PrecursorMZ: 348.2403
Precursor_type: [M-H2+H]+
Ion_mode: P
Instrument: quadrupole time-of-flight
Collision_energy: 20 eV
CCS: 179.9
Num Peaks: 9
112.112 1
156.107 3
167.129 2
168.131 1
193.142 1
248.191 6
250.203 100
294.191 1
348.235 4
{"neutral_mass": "349.2478", "candidate_formulas": "C16H36N3O3P (-2.2 ppm), C18H31N5O2 (+2.6 ppm), C17H36ClN3O2 (-2.7 ppm), C13H29F2N9 (-7.8 ppm); 11 CHNOPSFCl formulas within 10 ppm", "formula": "C18H31N5O2", "rdbe": "6", "groups": "secondary amine, carbamate, pyrrolidine", "smiles": "CC(CC1CCCN1C(=O)OC(C)(C)C)NC1CCCn2ncnc21"}
